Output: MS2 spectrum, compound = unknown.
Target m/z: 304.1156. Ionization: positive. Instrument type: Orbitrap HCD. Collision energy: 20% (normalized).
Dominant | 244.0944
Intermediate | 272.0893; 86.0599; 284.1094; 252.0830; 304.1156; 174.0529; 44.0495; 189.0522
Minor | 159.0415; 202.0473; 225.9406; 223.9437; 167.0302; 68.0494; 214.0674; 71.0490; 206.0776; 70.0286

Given [M+H]+, one obtains M = 304.1156 - 1.0073 = 303.1083 Da.
Accurate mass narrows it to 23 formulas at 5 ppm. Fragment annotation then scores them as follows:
C14H16F3NO3 +0.3 ppm, 90%
C9H22FN3O3S2 -1.1 ppm, 87%
C8H18FN3O8 +1.8 ppm, 85%
The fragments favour C14H16F3NO3 (+0.3 ppm; RDBE 6).
Major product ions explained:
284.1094 C14H16F2NO3+, loss of hydrogen fluoride (FH)
272.0893 C13H13F3NO2+, loss of methanol (CH4O)
252.0830 C13H12F2NO2+, loss of CH5FO
244.0944 C12H13F3NO+, loss of C2H4O2
189.0522 C9H8F3O+, loss of C5H9NO2
174.0529 C8H7F3N+, loss of C6H10O3
159.0415 C8H6F3+, loss of C6H11NO3
86.0599 C4H8NO+, loss of C10H9F3O2
44.0495 C2H6N+, loss of C12H11F3O3
The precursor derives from 2-methoxy-N-[(1r,3r)-3-hydroxycyclobutyl]-2-[2-(trifluoromethyl)phenyl]acetamide (C14H16F3NO3), SMILES C(F)(F)(F)c1ccccc1C(OC)C(=O)NC1CC(O)C1.
